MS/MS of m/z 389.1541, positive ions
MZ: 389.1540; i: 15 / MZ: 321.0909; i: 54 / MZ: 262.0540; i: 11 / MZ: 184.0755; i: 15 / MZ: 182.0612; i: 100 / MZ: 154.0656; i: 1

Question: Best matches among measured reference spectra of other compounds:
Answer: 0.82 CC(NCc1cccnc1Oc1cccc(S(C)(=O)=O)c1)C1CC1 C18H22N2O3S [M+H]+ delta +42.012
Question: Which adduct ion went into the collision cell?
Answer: [M+H]+
Question: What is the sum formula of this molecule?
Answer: C20H24N2O4S
Question: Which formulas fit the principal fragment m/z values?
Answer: 321.0909 C15H17N2O4S+; 262.0540 C13H12NO3S+; 184.0755 C12H10NO+; 182.0612 C12H8NO+
Question: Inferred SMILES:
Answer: C1CCC12CC(NCc1cccnc1Oc1cccc(S(C)(=O)=O)c1)CO2
Question: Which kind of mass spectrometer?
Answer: Bruker timsTOF Pro 2
Question: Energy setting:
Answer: stepped 20/40/60 eV
Question: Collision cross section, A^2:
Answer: 189.1
